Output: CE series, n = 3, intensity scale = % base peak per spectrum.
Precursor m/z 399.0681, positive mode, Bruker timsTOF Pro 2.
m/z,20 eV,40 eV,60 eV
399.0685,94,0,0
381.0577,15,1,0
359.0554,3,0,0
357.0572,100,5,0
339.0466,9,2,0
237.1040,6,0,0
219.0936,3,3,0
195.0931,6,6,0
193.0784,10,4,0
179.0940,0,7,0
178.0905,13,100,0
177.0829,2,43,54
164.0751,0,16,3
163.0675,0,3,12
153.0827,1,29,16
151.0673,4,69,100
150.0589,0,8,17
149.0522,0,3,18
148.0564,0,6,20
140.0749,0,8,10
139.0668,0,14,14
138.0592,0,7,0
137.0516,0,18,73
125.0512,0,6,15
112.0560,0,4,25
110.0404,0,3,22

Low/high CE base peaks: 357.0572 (C16H16Cl2FN2O2+) / 151.0673 (C8H8FN2+).
Which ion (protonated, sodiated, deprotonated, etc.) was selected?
[M+H]+
Peak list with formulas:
381.0577 C18H16Cl2FN2O2+, 357.0572 C16H16Cl2FN2O2+, 178.0905 C10H11FN2+, 177.0829 C10H10FN2+, 164.0751 C9H9FN2+, 163.0675 C9H8FN2+, 153.0827 C8H10FN2+, 151.0673 C8H8FN2+
Formula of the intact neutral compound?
C18H17Cl2FN2O3
Output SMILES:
C(O)(COc1c(Cl)cccc1Cl)CN1CCC(=O)Nc2cc(F)ccc21
